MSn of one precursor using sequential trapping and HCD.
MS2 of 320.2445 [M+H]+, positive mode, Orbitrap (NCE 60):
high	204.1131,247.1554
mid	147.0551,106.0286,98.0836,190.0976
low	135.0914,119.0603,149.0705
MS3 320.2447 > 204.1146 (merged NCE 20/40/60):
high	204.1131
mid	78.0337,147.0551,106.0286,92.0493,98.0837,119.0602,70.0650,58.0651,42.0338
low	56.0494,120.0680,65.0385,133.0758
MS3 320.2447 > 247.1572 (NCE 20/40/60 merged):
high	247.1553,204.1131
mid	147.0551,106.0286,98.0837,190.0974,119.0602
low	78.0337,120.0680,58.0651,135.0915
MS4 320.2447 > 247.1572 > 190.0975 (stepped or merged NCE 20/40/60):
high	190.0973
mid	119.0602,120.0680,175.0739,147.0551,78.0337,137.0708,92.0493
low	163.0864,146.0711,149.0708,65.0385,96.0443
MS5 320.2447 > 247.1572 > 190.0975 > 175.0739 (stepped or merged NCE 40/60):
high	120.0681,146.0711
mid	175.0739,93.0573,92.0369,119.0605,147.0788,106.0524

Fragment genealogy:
C17H30N5O+ -(C6H16N2)-> C11H14N3O+
C17H30N5O+ -(C4H11N)-> C13H19N4O+ -(C3H7N)-> C10H12N3O+ -(CH3)-> C9H9N3O+
Formula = C17H29N5O
Smiles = N1(c2ccc(C(=O)NCCN(CC)CC)cn2)CCN(C)CC1
